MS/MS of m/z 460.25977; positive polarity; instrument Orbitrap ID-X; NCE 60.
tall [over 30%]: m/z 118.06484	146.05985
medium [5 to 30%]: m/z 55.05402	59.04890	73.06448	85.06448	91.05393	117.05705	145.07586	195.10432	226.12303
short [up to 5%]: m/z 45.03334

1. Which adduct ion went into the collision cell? [M+H]+
2. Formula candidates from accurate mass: C28H33N3O3 (+0.7 ppm), C20H38ClN7OS (-4.8 ppm), C21H41F3NO2PS (-5.0 ppm); 57 CHNOPSFCl formulas within 5 ppm
3. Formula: C28H33N3O3
4. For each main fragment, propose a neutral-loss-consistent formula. 226.12303 C15H16NO+, 146.05985 C9H8NO+, 145.07586 C9H9N2+, 118.06484 C8H8N+, 59.04890 C3H7O+
5. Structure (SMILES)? COCc1ccc(-c2ccc(N(CC(N)C(C)OC)C(=O)C3CC3c3ccccn3)cc2)cc1
